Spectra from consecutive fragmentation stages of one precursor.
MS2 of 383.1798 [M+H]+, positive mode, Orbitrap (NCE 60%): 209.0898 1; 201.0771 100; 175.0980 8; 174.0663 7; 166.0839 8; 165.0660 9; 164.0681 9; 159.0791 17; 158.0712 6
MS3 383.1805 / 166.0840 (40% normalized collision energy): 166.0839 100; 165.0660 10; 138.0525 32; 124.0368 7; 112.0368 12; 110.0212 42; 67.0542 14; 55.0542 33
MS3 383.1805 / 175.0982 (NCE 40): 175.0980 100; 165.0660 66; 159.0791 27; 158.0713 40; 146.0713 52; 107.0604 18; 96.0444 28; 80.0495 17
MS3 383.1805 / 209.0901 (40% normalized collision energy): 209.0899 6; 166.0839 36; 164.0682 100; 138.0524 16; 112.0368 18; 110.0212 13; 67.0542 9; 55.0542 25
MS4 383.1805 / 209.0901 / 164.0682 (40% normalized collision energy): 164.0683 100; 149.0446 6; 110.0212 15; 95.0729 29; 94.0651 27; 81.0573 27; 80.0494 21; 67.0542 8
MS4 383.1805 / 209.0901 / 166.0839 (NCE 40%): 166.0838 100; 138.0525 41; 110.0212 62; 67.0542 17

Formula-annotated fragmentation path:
C17H22F3N6O+, minus C10H11N5O gives C7H11F3N+
C17H22F3N6O+, minus C8H11F3N2O gives C9H11N4+
C17H22F3N6O+, minus C9H10N4 gives C8H12F3N2O+, minus CH3NO gives C7H9F3N+
C17H22F3N6O+, minus C9H10N4 gives C8H12F3N2O+, minus CHNO gives C7H11F3N+
Formula: C17H21F3N6O
Smiles: O=C(NCc1ccnc(-n2ccnc2)c1)NCC1CCN(CC(F)(F)F)C1
